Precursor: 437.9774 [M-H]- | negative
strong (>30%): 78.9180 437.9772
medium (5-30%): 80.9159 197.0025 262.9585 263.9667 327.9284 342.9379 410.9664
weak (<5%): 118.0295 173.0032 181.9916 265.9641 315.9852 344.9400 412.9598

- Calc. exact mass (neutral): 438.9838
- What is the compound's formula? C16H14BrN3O5S
- DBE: 11
- Give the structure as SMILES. Cc1noc(NS(=O)(=O)c2ccc(NC(=O)c3ccc(Br)o3)cc2)c1C
- MS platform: Bruker timsTOF Pro 2
- Energy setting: 20/40/60 eV combined
- Collision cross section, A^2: 208.2
